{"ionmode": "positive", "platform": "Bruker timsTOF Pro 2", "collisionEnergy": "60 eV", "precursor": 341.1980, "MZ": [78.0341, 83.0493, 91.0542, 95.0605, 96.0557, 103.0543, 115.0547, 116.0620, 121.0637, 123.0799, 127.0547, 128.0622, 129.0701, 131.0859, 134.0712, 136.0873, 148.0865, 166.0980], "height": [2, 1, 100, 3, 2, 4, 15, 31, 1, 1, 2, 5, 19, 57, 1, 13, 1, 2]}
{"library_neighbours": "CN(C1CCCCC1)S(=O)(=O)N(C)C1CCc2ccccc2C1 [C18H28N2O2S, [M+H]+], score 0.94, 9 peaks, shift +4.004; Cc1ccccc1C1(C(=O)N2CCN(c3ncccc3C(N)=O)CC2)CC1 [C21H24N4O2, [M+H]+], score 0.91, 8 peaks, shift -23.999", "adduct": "[M+H]+", "neutral_mass": "340.1899", "formula": "C19H24N4O2", "fragments": "136.0873 C7H10N3+, 131.0859 C10H11+, 129.0701 C10H9+, 128.0622 C10H8+, 116.0620 C9H8+, 115.0547 C9H7+, 103.0543 C8H7+, 91.0542 C7H7+", "smiles": "C1CC1(C(=O)NCC1CCOC1c1nnc(C)[nH]1)c1ccccc1C"}
